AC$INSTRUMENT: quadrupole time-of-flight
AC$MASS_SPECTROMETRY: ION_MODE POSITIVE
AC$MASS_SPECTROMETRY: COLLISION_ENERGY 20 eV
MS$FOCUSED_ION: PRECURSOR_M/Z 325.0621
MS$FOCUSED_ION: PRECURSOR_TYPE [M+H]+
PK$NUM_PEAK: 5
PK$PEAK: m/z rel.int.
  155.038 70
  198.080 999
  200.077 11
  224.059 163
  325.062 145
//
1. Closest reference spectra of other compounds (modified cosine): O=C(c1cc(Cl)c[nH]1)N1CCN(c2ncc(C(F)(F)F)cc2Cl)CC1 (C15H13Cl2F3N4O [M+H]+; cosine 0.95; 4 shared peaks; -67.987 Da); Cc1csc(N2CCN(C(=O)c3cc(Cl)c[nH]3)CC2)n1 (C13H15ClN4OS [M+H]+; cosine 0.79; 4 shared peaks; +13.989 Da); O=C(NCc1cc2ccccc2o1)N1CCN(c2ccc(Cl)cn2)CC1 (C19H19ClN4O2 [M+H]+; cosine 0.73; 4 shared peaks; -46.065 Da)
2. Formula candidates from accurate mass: C14H14Cl2N4O (+1.1 ppm), C9H13F5N2O3S (-5.8 ppm), C13H19ClFO2PS (+10.0 ppm); 101 CHNOPSFCl formulas within 10 ppm
3. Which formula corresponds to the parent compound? C14H14Cl2N4O
4. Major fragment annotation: 224.059 C10H11ClN3O+, 198.080 C9H13ClN3+, 155.038 C7H8ClN2+
5. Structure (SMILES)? O=C(c1cc(Cl)c[nH]1)N1CCN(c2ncccc2Cl)CC1
